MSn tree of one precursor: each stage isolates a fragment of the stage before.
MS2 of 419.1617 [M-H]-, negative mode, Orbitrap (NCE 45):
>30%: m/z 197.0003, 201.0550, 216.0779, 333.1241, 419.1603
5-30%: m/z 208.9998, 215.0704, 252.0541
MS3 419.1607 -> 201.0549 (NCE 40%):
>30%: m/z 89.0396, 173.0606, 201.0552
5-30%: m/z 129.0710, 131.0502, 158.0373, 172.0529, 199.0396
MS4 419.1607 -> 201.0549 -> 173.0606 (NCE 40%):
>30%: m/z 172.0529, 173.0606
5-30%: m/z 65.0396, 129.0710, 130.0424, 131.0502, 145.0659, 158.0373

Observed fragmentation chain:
C23H28ClO5- -(C11H19ClO2)-> C12H9O3- -(CO)-> C11H9O2-
{"formula": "C23H29ClO5", "name": "Ascofuranone", "smiles": "CC(=CCc1c(O)c(Cl)c(C)c(C=O)c1O)CCC=C(C)C1CC(=O)C(C)(C)O1"}
